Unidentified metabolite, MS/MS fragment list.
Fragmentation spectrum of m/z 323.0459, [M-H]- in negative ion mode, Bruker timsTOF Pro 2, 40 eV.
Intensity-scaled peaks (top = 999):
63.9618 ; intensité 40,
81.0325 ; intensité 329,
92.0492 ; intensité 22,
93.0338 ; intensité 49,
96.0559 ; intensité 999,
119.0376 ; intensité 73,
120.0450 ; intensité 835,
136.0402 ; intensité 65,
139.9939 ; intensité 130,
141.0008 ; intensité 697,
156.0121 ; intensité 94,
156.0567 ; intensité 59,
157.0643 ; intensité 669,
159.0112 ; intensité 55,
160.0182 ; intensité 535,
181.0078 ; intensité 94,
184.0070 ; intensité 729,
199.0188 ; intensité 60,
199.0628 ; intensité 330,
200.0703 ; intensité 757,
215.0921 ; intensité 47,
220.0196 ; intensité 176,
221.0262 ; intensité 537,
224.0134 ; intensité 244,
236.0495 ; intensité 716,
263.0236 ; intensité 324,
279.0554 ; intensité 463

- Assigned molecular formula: C12H12N4O5S
- Structure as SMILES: Cn1nc(NS(=O)(=O)c2cccc(C(N)=O)c2)cc1C(=O)O
- Exam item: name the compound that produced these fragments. 3-(3-carbamoylbenzenesulfonamido)-1-methyl-1H-pyrazole-5-carboxylic acid
